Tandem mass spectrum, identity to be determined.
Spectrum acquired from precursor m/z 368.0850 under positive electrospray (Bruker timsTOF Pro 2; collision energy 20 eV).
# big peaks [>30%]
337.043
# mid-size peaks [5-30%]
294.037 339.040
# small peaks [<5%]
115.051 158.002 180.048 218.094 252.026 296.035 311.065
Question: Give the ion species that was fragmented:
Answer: [M+H]+
Question: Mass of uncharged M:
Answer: 367.0773
Question: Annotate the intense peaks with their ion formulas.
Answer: 337.043 C13H13N4O3S2+, 294.037 C12H12N3O2S2+
Question: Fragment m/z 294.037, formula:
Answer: C12H12N3O2S2+
Question: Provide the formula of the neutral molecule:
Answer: C14H17N5O3S2
Question: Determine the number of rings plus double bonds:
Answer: 9
Question: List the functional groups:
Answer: amide; imide; aniline nitrogen; urea; thioether; benzene ring
Question: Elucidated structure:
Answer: n1nc(SCC(=O)NC(=O)NC)sc1Nc1ccccc1OCC
Question: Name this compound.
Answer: 1-[2-({5-[(2-ethoxyphenyl)amino]-1,3,4-thiadiazol-2-yl}sulfanyl)acetyl]-3-methylurea
